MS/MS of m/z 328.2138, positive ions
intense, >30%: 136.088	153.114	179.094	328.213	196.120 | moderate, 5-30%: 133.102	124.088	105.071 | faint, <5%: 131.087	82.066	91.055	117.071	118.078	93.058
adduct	[M+H]+
formula	C18H25N5O
rdbe	9
smiles	c1c(C)cc(C(C)NC(=O)NCc2nnc3n2CCCC3)cc1C
instrument	Bruker timsTOF Pro 2
collision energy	20/40/60 eV combined
ccs	182.0
